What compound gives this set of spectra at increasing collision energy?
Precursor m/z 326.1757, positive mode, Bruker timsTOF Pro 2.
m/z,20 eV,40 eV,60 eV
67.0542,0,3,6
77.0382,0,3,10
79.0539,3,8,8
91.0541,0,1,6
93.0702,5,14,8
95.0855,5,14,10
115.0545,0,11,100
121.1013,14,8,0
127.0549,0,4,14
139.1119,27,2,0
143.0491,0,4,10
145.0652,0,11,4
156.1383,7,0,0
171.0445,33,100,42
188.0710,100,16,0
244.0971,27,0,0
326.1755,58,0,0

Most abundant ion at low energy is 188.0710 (C11H10NO2+); at high energy it is 115.0545 (C9H7+).
- What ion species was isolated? [M+H]+
- Label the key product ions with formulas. 244.0971 C14H14NO3+, 188.0710 C11H10NO2+, 171.0445 C11H7O2+, 145.0652 C10H9O+, 143.0491 C10H7O+, 139.1119 C9H15O+, 127.0549 C10H7+, 121.1013 C9H13+
- From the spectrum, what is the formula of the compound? C20H23NO3
- Proposed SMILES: C1(NC(=O)c2cc3ccccc3cc2O)CCOC2(CCCC2)C1
